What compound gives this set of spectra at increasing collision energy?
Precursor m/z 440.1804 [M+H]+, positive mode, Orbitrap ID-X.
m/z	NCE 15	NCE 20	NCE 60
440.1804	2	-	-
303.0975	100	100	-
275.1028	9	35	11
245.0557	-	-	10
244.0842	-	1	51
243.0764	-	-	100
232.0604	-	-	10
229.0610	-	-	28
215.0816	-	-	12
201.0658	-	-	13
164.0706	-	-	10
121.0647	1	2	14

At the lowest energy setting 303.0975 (C15H15N2O5+) is the base peak; at the highest, 243.0764 (C13H11N2O3+) is.
Q: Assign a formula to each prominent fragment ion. 303.0975 C15H15N2O5+, 275.1028 C14H15N2O4+, 245.0557 C12H9N2O4+, 244.0842 C13H12N2O3+, 243.0764 C13H11N2O3+, 229.0610 C12H9N2O3+, 215.0816 C12H11N2O2+, 201.0658 C11H9N2O2+. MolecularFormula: C23H25N3O6. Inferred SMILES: COc1cccc(CNC(=O)Cn2nc(-c3cc(OC)c(OC)c(OC)c3)ccc2=O)c1.
